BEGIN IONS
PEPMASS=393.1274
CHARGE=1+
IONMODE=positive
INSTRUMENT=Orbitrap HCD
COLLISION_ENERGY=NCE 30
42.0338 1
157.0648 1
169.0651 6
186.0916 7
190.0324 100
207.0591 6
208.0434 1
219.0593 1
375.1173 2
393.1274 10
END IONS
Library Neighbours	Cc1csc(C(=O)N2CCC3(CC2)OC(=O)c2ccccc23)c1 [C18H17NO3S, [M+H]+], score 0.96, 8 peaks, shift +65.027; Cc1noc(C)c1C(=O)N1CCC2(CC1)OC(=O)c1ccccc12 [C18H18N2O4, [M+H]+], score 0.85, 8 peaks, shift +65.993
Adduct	[M+H]+
Candidate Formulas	C22H20N2O3S (+1.7 ppm), C19H18F6O2 (-2.5 ppm), C19H24ClF3OS (+3.3 ppm), C14H24N4O5S2 (+3.3 ppm), C16H22F2N2O5S (-4.1 ppm); 82 CHNOPSFCl formulas within 5 ppm
Formula	C22H20N2O3S
Precursor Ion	C22H21N2O3S+
Smiles	CCc1nc2ccc(C(=O)N3CCC4(CC3)OC(=O)c3ccccc34)cc2s1
